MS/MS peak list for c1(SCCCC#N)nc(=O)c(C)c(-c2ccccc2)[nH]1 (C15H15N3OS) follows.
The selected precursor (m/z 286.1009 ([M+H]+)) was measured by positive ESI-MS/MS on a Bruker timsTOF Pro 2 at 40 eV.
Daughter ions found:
- 85.970 (10);
- 91.055 (6);
- 104.050 (3);
- 105.034 (8);
- 115.055 (36);
- 117.071 (67);
- 130.066 (3);
- 132.081 (5);
- 142.066 (4);
- 160.077 (26);
- 174.038 (3);
- 185.072 (13);
- 202.033 (34);
- 217.044 (21);
- 219.059 (100);
- 286.102 (9)
Collision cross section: 163.9
